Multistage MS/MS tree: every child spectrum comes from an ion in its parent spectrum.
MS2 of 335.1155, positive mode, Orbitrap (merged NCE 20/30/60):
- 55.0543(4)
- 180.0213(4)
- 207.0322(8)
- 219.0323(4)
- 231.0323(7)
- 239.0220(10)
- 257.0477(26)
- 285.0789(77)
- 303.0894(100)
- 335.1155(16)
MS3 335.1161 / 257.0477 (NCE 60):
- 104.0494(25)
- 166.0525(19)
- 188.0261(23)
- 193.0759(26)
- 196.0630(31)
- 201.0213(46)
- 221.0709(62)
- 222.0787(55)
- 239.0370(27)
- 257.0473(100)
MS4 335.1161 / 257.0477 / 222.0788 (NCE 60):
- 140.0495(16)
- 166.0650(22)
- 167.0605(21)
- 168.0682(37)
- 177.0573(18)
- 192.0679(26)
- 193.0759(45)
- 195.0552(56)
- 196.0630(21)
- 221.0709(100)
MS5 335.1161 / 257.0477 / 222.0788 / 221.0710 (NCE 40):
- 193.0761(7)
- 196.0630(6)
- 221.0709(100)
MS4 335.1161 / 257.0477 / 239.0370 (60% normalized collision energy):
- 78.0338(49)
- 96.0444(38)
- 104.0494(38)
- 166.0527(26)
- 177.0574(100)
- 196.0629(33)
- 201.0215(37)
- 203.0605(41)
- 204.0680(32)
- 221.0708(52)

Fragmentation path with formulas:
C17H20ClN2O3+, minus C3H10O2 gives C14H10ClN2O+, minus Cl gives C14H10N2O+, minus H gives C14H9N2O+
C17H20ClN2O3+, minus C3H10O2 gives C14H10ClN2O+, minus H2O gives C14H8ClN2+
Q: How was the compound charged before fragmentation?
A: [M+H]+
Q: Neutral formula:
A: C17H19ClN2O3
Q: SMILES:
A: COC(=O)c1c(NC2CCCCC2)c2cccc(Cl)c2[nH]c1=O
Q: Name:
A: METHYL 8-CHLORO-4-(CYCLOHEXYLAMINO)-2-OXO-1,2-DIHYDROQUINOLINE-3-CARBOXYLATE
